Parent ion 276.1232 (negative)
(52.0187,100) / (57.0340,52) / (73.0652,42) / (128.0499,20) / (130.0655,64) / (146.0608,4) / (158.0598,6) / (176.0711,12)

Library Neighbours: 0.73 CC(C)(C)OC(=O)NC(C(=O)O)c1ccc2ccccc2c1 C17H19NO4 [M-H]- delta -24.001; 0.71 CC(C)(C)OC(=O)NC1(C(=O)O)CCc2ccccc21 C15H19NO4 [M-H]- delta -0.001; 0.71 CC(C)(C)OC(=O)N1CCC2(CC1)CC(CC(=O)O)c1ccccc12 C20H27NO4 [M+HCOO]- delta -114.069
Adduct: [M-H]-
Neutral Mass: 277.1314
Formula: C15H19NO4
Fragments: 130.0655 C9H8N-, 128.0499 C9H6N-, 73.0652 C4H9O-, 57.0340 C3H5O-, 52.0187 C3H2N-
Groups: carboxylic acid, carbamate, benzene ring
Smiles: CC(C)(C)OC(=O)N1c2ccccc2CCC1C(=O)O
Instrument: Orbitrap ID-X
Collision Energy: NCE 60%
